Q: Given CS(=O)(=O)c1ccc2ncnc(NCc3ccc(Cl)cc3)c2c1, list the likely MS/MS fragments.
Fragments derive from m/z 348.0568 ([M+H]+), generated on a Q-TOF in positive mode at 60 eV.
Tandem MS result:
125.016 999 C7H6Cl+
89.039 155 C7H5+
99.000 87
